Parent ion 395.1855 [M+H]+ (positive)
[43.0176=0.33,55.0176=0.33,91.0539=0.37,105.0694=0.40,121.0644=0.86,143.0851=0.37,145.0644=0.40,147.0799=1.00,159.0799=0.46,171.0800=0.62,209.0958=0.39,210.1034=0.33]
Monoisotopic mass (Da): 394.1792
Formulas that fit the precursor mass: C15H20F2N10O (-1.9 ppm), C21H27FO6 (-2.4 ppm), C17H24ClFN8 (-3.6 ppm); 52 CHNOPSFCl formulas within 5 ppm
Formula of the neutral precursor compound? C21H27FO6
Annotated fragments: 171.0800 C12H11O+, 159.0799 C11H11O+, 147.0799 C10H11O+, 121.0644 C8H9O+, 105.0694 C8H9+
Groups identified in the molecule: ketone, alcohol, steroid-type tetracycle
What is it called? triamcinolone
Compound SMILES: CC12C=CC(=O)C=C1CCC1C3CC(O)C(O)(C(=O)CO)C3(C)CC(O)C12F
Instrument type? Orbitrap ID-X
Energy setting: 60% (normalized)
